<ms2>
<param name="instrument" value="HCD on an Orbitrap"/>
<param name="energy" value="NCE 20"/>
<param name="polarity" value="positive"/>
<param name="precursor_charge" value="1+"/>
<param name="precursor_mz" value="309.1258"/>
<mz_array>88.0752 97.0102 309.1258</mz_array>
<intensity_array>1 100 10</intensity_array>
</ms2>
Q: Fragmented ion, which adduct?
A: [M+H]+
Q: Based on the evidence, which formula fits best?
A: C15H20N2O3S
Q: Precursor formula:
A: C15H21N2O3S+
Q: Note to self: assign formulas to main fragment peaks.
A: 97.0102 C5H5S+
Q: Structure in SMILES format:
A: C(=O)(Cc1c(C)noc1C)N(CCOC)Cc1ccsc1
